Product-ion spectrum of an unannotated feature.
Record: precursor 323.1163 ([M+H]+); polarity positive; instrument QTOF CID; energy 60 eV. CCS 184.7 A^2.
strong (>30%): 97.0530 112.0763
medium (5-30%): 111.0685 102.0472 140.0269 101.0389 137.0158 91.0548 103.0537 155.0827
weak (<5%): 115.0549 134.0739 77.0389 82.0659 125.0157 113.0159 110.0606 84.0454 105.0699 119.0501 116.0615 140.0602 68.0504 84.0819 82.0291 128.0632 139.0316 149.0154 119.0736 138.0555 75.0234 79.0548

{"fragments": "112.0763 C6H10NO+; 111.0685 C6H9NO+; 97.0530 C5H7NO+", "diagnostic_ions": "91.0548 = benzyl/tropylium, 77.0389 = phenyl", "formula": "C16H19ClN2O3", "rdbe": "8", "groups": "amide, methoxy, benzene ring, aryl chloride", "smiles": "CCc1nc(C)c(C(=O)NC(COC)c2cccc(Cl)c2)o1"}
